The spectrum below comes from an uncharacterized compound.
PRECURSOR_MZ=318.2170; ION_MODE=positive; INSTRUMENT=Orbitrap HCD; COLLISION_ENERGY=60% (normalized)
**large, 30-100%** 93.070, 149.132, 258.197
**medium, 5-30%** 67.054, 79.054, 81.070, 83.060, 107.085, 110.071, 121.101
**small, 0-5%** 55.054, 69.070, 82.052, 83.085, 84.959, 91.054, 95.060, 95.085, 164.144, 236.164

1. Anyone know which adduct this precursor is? [M+H]+
2. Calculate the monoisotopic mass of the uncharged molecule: 317.2103
3. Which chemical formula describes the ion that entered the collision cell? C18H28N3O2+
4. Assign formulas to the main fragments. 258.197 C16H24N3+, 149.132 C11H17+, 107.085 C8H11+, 93.070 C7H9+, 81.070 C6H9+
5. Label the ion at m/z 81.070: C6H9+
6. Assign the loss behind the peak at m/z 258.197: C2H4O2
7. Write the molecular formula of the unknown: C18H27N3O2
8. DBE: 7
9. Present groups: ester; methoxy; secondary amine
10. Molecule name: M2 ion channel blocker
11. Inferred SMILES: COC(=O)C(CC1C=NC=N1)NCC12CC3CC(CC(C3)C1)C2
